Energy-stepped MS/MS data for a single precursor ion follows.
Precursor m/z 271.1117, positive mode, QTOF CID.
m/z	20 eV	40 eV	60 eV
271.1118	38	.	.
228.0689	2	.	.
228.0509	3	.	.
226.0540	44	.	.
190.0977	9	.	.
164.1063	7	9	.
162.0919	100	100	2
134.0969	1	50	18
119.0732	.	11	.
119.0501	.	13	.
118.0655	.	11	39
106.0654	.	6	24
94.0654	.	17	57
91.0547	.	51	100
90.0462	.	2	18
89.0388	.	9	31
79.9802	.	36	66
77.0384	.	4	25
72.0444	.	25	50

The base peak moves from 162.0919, C10H12NO+, at the lowest energy to 91.0547, C7H7+, at the highest.
Adduct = [M+H]+
Fragments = 226.0540 C10H12NO3S+, 162.0919 C10H12NO+, 134.0969 C9H12N+, 119.0732 C8H9N+, 119.0501 C8H7O+, 118.0655 C8H8N+, 91.0547 C7H7+, 90.0462 C7H6+
Formula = C12H18N2O3S
Name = 2-[4-(ethylsulfamoyl)phenyl]-N,N-dimethylacetamide
Smiles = CCNS(=O)(=O)c1ccc(CC(=O)N(C)C)cc1
